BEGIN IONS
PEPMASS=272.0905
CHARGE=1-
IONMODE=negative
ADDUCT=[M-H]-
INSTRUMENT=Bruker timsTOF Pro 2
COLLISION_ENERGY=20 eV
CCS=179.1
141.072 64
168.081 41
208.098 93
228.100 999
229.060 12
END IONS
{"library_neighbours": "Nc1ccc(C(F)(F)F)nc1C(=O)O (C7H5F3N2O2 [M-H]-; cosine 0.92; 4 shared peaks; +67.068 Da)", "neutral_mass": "273.0977", "formula": "C13H14F3NO2", "fragments": "228.100 C12H13F3N-", "smiles": "O=C(O)c1ccc(CN2CCC(F)(F)CC2)cc1F"}
